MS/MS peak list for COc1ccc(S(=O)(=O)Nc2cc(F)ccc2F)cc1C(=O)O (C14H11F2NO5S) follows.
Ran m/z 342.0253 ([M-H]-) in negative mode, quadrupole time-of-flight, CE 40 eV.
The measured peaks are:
76.032	9	C6H4-
121.029	26	C7H5O2-
127.024	19
128.032	100	C6H4F2N-
139.994	51	C6H4O2S-
141.001	32	C6H5O2S-
168.996	10	C7H5O3S-
199.043	6
